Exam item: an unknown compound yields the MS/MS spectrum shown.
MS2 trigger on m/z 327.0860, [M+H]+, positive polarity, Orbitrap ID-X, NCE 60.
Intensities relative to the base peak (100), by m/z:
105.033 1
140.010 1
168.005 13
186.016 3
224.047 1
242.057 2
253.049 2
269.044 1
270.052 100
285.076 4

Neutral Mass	326.0790
Precursor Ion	C18H15O6+
Fragments	285.076 C16H13O5+, 270.052 C15H10O5+
Formula	C18H14O6
Class	Phenylpropanoids and polyketides / Flavonoids
Smiles	COc1c(OC(C)=O)cc(O)c2c(=O)cc(-c3ccccc3)oc12
